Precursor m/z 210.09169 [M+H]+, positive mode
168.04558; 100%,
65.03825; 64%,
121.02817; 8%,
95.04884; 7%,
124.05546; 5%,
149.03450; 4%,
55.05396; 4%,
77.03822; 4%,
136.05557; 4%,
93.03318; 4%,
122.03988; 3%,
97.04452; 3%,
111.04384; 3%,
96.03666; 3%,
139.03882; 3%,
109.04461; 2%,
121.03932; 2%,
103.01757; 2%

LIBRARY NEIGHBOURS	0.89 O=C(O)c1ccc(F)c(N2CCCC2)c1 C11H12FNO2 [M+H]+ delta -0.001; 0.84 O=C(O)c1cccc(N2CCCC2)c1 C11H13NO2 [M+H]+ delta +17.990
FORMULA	C11H12FNO2
RDBE	6
NAME	3-fluoro-4-pyrrolidinobenzoic acid
SMILES	O=C(O)c1ccc(N2CCCC2)c(F)c1
INSTRUMENT	Orbitrap ID-X
COLLISION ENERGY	60% (normalized)
